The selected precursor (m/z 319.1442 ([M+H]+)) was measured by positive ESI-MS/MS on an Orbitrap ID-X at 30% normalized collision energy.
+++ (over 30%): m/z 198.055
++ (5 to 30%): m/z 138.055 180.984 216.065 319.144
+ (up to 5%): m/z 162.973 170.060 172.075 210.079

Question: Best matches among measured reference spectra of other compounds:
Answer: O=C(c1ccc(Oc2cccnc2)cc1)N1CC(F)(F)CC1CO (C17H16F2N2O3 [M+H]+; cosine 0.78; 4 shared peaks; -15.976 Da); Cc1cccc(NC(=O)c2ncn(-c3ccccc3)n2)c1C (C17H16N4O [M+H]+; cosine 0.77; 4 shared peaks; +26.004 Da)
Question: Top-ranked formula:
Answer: C20H18N2O2
Question: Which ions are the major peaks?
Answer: 198.055 C12H8NO2+, 172.075 C11H10NO+, 170.060 C11H8NO+, 138.055 C7H8NO2+
Question: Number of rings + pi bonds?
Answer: 13
Question: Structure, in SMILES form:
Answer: Cc1ccc(NC(=O)c2cccc(Oc3ccccn3)c2)cc1C
